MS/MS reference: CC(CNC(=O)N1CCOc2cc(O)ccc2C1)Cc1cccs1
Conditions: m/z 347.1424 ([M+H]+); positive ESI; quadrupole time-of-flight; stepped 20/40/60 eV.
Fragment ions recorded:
97.011:8[C5H5S+] 121.065:8[C8H9O+] 123.045:27[C7H7O2+] 149.060:16[C9H9O2+] 166.087:100[C9H12NO2+] 192.066:11[C10H10NO3+] 225.106:14[C11H17N2OS+] 347.143:15[C18H23N2O3S+]
CCS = 176.7
